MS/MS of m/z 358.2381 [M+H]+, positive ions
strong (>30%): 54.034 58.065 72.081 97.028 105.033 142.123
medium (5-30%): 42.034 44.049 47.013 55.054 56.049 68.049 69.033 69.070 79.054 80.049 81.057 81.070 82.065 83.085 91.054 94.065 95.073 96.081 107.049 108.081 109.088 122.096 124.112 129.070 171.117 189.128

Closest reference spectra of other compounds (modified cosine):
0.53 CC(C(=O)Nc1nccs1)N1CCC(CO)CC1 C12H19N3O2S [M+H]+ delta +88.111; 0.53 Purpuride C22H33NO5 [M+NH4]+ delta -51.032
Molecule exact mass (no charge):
357.2304
Predicted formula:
C22H31NO3
Major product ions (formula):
142.123 C8H16NO+; 105.033 C7H5O+; 97.028 C5H5O2+; 72.081 C4H10N+; 54.034 C3H4N+
In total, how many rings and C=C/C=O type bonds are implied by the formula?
8
What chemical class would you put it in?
Benzenoids / Benzene and substituted derivatives
Proposed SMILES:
CCN(CC)CC#CCOC(=O)C(O)(c1ccccc1)C1CCCCC1
What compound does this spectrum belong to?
oxybutynin
MS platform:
Orbitrap ID-X
Collision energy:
NCE 45%
